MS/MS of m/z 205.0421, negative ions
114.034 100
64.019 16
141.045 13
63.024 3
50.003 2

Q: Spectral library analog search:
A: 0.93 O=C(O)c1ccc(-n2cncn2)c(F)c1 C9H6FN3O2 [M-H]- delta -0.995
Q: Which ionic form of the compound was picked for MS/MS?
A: [M-H]-
Q: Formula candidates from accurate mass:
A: C10H7FN2O2 (+1.1 ppm), C11H11O2P (-1.4 ppm), C12H11ClO (-2.3 ppm), C7H11ClF4 (+4.1 ppm); 6 CHNOPSFCl formulas within 5 ppm
Q: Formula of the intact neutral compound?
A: C10H7FN2O2
Q: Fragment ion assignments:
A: 141.045 C9H5N2-
Q: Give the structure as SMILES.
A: O=C(O)c1ccc(-n2cccn2)c(F)c1
Q: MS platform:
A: Orbitrap ID-X
Q: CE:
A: NCE 60%
